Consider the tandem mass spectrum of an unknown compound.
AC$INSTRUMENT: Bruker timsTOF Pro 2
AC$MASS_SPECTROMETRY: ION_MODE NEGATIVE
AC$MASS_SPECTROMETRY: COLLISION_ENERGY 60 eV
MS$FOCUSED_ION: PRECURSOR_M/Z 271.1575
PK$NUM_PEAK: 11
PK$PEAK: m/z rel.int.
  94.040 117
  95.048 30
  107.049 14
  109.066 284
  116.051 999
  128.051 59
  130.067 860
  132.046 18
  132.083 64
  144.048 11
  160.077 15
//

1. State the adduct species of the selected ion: [M-H]-
2. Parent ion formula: C15H19N4O-
3. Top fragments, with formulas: 130.067 C9H8N-, 116.051 C8H6N-, 94.040 C4H4N3-
4. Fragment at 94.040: C4H4N3-
5. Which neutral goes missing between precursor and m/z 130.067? C6H11N3O
6. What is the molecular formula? C15H20N4O
7. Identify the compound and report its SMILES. CCc1nc(CN2CC(CO)Cc3ccccc32)n[nH]1
